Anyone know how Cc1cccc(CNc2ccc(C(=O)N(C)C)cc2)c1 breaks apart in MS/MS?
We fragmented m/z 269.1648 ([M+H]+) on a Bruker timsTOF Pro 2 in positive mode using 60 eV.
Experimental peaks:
105.0703;100,
103.0547;28,
91.0427;2,
79.0549;27,
77.0394;36,
72.0453;5
